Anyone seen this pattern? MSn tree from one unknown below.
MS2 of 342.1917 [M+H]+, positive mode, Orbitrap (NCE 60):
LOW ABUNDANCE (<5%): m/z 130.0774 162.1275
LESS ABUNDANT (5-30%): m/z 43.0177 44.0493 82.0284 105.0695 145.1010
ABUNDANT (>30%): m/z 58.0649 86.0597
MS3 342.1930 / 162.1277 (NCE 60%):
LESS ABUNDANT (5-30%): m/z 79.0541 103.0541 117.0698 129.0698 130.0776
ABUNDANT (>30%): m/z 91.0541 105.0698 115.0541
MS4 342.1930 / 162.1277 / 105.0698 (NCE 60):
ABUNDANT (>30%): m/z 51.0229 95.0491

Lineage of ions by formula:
C18H24N5O2+, minus C7H8N4O2 gives C11H16N+, minus C3H7N gives C8H9+
1. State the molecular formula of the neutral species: C18H23N5O2
2. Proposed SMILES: Cc1ccccc1C1CCN(C(=O)c2cn(CC(=O)N(C)C)nn2)C1
